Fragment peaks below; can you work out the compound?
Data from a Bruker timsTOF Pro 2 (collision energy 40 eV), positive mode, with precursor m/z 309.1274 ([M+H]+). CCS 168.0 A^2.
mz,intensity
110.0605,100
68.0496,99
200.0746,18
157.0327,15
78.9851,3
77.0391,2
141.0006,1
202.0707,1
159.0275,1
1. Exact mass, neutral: 308.1195
2. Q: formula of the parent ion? C15H21N2O3S+
3. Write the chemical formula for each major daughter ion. 200.0746 C9H14NO2S+; 110.0605 C6H8NO+; 68.0496 C4H6N+
4. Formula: C15H20N2O3S
5. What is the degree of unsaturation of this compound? 7
6. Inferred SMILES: O=S(=O)(CCN(C)Cc1c(C)noc1C)c1ccccc1
